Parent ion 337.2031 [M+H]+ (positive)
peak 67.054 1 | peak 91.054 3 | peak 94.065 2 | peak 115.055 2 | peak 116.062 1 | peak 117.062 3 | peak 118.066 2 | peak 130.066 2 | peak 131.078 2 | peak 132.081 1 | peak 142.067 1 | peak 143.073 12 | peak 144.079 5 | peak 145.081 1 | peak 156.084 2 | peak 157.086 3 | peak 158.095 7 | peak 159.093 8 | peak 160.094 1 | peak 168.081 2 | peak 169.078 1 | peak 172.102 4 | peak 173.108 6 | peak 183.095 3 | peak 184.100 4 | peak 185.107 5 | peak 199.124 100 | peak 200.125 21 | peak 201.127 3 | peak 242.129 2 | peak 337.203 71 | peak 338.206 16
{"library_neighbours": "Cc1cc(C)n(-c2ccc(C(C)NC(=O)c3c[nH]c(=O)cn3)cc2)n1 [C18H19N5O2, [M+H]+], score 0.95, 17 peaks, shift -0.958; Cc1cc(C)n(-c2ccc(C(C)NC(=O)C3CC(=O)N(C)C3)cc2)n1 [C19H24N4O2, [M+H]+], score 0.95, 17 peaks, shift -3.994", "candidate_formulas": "C20H24N4O (+2.4 ppm), C20H32S2 (+3.8 ppm), C12H28N6O3S (+4.4 ppm); 25 CHNOPSFCl formulas within 10 ppm", "formula": "C20H24N4O", "fragments": "199.124 C13H15N2+, 173.108 C11H13N2+, 159.093 C10H11N2+", "smiles": "Cc1cc(C)n(-c2ccc(C(C)NC(=O)C3(C#N)CCCC3)cc2)n1", "instrument": "Bruker timsTOF Pro 2", "collision_energy": "stepped 20/40/60 eV", "ccs": "181.9"}
